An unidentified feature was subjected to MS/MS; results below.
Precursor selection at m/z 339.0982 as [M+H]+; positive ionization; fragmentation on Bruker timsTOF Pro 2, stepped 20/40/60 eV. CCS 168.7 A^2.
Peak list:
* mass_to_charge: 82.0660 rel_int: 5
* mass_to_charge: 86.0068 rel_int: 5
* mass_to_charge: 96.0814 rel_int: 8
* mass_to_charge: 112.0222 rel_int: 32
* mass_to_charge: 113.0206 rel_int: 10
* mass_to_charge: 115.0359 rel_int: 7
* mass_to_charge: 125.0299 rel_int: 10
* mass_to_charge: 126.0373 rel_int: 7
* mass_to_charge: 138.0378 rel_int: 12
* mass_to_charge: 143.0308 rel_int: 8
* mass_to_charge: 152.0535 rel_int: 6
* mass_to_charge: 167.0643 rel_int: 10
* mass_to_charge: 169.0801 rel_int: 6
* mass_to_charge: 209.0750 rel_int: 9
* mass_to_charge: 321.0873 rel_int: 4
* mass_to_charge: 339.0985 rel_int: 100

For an [M+H]+ ion, the uncharged species has mass 339.0982 - 1.0073 = 338.0909 Da.
Accurate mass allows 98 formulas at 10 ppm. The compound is C16H16F2N2O2S (+2.6 ppm, 9 rings plus double bonds).
The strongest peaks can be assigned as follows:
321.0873 C16H15F2N2OS+, loss of water (H2O)
143.0308 C7H5F2O+, loss of C9H12N2OS
126.0373 C6H8NS+, loss of C10H9F2NO2
125.0299 C6H7NS+, loss of C10H10F2NO2
115.0359 C6H5F2+, loss of C10H12N2O2S
113.0206 C6H3F2+, loss of C10H14N2O2S
96.0814 C6H10N+, loss of C10H7F2NO2S
82.0660 C5H8N+, loss of C11H9F2NO2S
Formula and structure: C16H16F2N2O2S; O=C(COc1cc(F)cc(F)c1)N1CCC(c2nccs2)CC1
